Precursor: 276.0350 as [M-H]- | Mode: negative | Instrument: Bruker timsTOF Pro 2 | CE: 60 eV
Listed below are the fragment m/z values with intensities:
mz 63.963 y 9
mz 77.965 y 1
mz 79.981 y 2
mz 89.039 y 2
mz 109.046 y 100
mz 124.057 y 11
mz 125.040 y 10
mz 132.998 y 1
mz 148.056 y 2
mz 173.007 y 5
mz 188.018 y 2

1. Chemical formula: C10H12FNO5S
2. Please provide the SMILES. Cc1cc(S(=O)(=O)NC(CO)C(=O)O)ccc1F
